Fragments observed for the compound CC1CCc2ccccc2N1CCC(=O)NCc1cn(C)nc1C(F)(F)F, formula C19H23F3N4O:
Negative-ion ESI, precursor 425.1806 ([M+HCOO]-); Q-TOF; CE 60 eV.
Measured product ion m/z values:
MAJOR [30-100%]: 130.066 [C9H8N-],146.097 [C10H12N-],149.033 [C5H4F3N2-]. MODERATE [5-30%]: 142.066 [C10H8N-],144.082 [C10H10N-],178.060 [C6H7F3N3-]. MINOR [0-5%]: 128.050 [C9H6N-],164.044 [C5H5F3N3-],232.071 [C9H9F3N3O-].
